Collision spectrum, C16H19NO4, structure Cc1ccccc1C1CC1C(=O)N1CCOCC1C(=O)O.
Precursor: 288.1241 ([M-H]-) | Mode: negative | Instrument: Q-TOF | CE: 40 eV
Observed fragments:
115.0562 / 0.096 "C9H7-", 131.0871 / 0.356 "C10H11-", 175.0757 / 1.000
Ion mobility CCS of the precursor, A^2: 180.9
